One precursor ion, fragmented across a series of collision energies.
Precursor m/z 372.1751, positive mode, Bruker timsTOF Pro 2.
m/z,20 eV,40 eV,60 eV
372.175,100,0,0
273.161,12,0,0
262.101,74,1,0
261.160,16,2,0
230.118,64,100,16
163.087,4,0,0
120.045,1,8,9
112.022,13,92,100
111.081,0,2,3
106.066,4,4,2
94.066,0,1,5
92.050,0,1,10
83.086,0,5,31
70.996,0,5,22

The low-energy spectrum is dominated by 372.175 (C20H26N3O2S+), the high-energy spectrum by 112.022 (C5H6NS+).
Precursor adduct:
[M+H]+
Which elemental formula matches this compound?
C20H25N3O2S
Please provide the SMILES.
CN(Cc1cnc(C)s1)C(=O)c1cccc(NC(=O)C2CCCCC2)c1
